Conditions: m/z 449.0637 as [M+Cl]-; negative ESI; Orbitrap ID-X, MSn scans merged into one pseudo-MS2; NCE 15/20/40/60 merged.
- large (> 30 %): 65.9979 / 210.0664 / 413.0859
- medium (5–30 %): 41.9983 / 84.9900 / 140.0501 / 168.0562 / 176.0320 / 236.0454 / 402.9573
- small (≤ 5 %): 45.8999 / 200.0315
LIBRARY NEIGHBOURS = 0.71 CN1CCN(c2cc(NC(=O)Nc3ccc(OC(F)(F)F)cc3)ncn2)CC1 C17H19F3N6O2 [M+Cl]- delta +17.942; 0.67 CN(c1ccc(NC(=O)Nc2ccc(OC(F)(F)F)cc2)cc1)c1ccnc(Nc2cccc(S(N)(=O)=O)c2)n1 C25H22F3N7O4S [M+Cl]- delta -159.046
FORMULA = C20H13F3N4O3
PRECURSOR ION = C20H13ClF3N4O3-
FRAGMENTS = 413.0859 C20H12F3N4O3-; 210.0664 C12H8N3O-; 168.0562 C10H6N3-; 84.9900 CF3O-; 65.9979 C3NO-; 41.9983 CNO-
NEUTRAL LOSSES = ClH (hydrogen chloride) to 413.0859
DIAGNOSTIC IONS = 41.9983 = cyanate
RDBE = 15
SMILES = O=C(Cc1nnc(-c2ccc3ncccc3c2)o1)Nc1ccc(OC(F)(F)F)cc1
